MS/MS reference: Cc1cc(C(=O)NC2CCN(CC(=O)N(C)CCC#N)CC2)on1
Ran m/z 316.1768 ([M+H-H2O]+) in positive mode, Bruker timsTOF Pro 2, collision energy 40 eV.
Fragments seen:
dominant, over 30%: 119.061 [C7H7N2+], 131.061 [C8H7N2+], 177.067 [C9H9N2O2+] | intermediate, 5 to 30%: 134.072 [C7H8N3+], 146.072 [C8H8N3+], 159.056 [C9H7N2O+], 205.098 [C11H13N2O2+] | minor, up to 5%: 69.070 [C5H9+], 92.050 [C6H6N+], 116.050, 129.046, 133.052, 192.077 [C9H10N3O2+], 245.129
